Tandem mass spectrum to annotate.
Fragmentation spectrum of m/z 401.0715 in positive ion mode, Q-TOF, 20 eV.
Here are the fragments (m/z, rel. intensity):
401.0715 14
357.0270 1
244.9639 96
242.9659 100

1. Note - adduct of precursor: [M+H]+
2. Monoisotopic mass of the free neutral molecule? 400.0634
3. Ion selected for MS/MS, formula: C16H22BrN2O5+
4. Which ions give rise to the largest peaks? 242.9659 C9H8BrO3+
5. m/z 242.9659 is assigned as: C9H8BrO3+
6. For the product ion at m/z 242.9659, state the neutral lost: C7H14N2O2
7. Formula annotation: C16H21BrN2O5
8. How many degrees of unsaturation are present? 7
9. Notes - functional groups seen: amide, methoxy, carbamate, benzene ring, piperazine, aryl bromide
10. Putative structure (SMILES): CCOC(=O)N1CCN(C(=O)c2cc(OC)c(Br)c(OC)c2)CC1
11. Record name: ethyl 4-(4-bromo-3,5-dimethoxybenzoyl)piperazine-1-carboxylate
